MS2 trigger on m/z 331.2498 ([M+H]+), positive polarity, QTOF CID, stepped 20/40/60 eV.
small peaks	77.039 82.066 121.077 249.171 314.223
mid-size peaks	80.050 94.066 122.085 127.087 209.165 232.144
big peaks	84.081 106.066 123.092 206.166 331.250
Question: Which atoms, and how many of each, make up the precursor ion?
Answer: C19H31N4O+
Question: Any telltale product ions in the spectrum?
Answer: 84.081 = tetrahydropyridinium (piperidine type)
Question: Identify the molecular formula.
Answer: C19H30N4O
Question: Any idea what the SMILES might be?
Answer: CC(NC1CCN(C(=O)NC2CCCCC2)CC1)c1ccncc1
